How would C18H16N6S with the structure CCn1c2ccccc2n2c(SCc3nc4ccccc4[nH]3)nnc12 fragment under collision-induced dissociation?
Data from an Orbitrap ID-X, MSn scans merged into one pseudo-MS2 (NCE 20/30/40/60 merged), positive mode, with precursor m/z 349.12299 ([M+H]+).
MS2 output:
m/z 51.02288[7] / 77.03849[8] / 95.04907[10] / 104.04942[13] / 119.06031[10] / 131.06036[100] / 133.06340[7] / 160.08691[9] / 187.09789[30] / 219.07011[32] / 291.14830[8] / 349.12302[48].
